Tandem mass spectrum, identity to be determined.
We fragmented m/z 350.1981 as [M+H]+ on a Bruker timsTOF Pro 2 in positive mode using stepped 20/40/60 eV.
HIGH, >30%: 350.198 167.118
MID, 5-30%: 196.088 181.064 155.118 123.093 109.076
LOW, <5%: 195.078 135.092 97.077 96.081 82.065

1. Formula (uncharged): C20H23N5O
2. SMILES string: N(Cc1c(C)nn(CCOC)c1C)c1c(C#N)cnc2c(C)cccc12
